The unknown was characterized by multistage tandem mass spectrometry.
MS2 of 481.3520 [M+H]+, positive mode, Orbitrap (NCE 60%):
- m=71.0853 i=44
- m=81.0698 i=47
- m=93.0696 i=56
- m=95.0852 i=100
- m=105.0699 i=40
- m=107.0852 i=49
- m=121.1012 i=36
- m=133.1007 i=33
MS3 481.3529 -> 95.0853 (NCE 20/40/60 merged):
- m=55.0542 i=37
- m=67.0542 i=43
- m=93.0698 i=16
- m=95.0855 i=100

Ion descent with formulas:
C28H49O6+ -(C21H38O6)-> C7H11+
{"formula": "C28H48O6", "np_class": "Terpenoids > Steroids > Ergostane steroids", "smiles": "CC(C)C(C)C(O)C(O)C(C)C1CCC2C3COC(=O)C4CC(O)C(O)CC4(C)C3CCC12C"}
